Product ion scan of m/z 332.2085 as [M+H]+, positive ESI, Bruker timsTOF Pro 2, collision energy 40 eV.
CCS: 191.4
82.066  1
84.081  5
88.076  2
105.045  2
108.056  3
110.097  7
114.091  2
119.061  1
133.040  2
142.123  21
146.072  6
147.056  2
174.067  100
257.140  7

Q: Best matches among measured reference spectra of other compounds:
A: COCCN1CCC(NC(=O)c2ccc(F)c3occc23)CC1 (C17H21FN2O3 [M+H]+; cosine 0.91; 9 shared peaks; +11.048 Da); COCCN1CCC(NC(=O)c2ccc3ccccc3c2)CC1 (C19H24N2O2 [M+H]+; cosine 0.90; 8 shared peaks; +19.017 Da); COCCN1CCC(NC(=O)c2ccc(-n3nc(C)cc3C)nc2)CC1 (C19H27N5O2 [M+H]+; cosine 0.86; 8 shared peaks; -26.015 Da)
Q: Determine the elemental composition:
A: C17H25N5O2
Q: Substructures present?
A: amide; methoxy; tertiary amine; piperidine; pyrazole; pyrimidine
Q: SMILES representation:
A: c1(C)cc2ncc(C(=O)NC3CCCN(CCOC)C3)c(C)n2n1
